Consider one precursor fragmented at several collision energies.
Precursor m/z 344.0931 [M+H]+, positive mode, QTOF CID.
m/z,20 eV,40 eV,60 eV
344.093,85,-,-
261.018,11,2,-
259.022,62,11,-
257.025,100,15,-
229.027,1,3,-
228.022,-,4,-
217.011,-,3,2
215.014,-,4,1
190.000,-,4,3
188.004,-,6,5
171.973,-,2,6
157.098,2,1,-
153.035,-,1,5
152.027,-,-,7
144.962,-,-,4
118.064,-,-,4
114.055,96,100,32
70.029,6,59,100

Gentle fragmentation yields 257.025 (C11H11Cl2N2O+) as the main ion, while stronger fragmentation makes 70.029 (C3H4NO+) the main ion.
1. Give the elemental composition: C15H19Cl2N3O2
2. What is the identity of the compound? 4-[4-(2,3-dichlorophenyl)piperazine-1-carbonyl]morpholine
3. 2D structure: N1(C(=O)N2CCOCC2)CCN(c2cccc(Cl)c2Cl)CC1
